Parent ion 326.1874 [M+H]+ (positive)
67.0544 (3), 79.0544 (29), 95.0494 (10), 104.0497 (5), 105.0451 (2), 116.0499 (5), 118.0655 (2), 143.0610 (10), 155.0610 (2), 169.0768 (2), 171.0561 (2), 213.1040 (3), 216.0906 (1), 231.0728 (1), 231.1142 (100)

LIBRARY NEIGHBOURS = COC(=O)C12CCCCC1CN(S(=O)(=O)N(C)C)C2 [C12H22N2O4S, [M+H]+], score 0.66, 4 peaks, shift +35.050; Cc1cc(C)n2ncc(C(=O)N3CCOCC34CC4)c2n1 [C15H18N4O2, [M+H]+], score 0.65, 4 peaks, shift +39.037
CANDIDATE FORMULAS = C9H24FN9OS (-2.3 ppm), C10H25FN7O2P (+3.0 ppm), C19H23N3O2 (+3.4 ppm); 13 CHNOPSFCl formulas within 5 ppm
FORMULA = C19H23N3O2
FRAGMENTS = 231.1142 C13H15N2O2+, 143.0610 C9H7N2+, 104.0497 C7H6N+, 95.0494 C6H7O+, 79.0544 C6H7+
RDBE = 10
GROUPS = amide; alcohol; benzene ring; pyrazole
SMILES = CC(C)c1cc(C(=O)NC2C=CC(CO)C2)nn1-c1ccccc1
INSTRUMENT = Orbitrap ID-X
COLLISION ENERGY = 60% (normalized)
